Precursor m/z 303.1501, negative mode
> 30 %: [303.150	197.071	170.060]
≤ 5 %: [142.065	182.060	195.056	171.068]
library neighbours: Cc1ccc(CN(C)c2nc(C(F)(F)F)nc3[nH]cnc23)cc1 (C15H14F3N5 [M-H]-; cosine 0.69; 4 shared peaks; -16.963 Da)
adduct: [M-H]-
candidate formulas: C20H20N2O (-0.6 ppm), C10H18F2N8O (+0.7 ppm), C15H20F4N2 (+3.7 ppm), C13H17FN8 (+4.5 ppm); 11 CHNOPSFCl formulas within 5 ppm
formula: C20H20N2O
smiles: c1cc(CN2CCc3[nH]c4ccccc4c(=O)c3C2)ccc1C
instrument: Orbitrap ID-X
collision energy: merged NCE 20/45/60
